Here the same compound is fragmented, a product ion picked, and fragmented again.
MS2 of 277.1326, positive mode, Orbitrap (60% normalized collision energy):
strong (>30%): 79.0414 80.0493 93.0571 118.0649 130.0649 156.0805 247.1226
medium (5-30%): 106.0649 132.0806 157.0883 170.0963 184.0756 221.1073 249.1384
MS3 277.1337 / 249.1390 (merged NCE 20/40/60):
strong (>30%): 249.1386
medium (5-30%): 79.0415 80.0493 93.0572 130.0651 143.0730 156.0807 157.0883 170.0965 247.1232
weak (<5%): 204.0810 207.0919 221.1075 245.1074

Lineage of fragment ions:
C18H17N2O+, minus CO gives C17H17N2+
Ionization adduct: [M+H]+. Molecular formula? C18H16N2O. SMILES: O=C1C(=Cc2ccncc2)CCCC1=Cc1ccncc1. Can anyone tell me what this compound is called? SC66.
